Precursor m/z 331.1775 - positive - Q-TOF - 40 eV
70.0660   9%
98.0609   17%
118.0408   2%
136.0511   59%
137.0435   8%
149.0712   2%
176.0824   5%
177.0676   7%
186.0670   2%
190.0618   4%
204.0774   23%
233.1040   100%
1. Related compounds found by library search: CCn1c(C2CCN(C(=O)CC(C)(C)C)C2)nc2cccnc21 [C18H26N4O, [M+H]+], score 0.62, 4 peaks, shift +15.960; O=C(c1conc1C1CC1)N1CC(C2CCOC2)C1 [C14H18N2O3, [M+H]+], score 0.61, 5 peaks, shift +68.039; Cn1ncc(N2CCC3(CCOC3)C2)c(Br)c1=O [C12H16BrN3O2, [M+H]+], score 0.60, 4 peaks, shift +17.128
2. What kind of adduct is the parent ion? [M+H]+
3. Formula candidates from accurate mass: C15H27N2O4P (-1.9 ppm), C17H22N4O3 (+3.1 ppm), C9H27ClN8OS (-4.5 ppm), C9H26N6O5S (+5.1 ppm), C14H24ClFN6 (-9.9 ppm); 38 CHNOPSFCl formulas within 10 ppm
4. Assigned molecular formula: C17H22N4O3
5. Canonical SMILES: CCC(=O)N1CCC(c2nc(-c3ccnc(OC(C)C)c3)no2)C1
